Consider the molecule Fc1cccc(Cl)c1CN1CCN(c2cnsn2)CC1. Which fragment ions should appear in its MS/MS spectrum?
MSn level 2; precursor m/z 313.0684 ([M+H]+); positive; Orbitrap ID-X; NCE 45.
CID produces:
m/e,Relative,label
56.0492,0.02,C3H6N+
68.0491,0.02,C4H6N+
143.0054,1.00,C7H5ClF+
155.0382,0.07,C5H7N4S+
169.0539,0.09,C6H9N4S+
313.0679,0.03,C13H15ClFN4S+
